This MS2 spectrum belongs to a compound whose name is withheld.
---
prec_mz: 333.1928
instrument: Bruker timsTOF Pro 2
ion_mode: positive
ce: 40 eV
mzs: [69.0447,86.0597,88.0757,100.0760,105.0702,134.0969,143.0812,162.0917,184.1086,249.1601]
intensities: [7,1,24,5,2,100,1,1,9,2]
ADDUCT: [M+H]+
FORMULA: C17H24N4O3
SMILES: COCCN(CC(=O)Nc1cccc(C)c1C)Cc1nc(C)no1
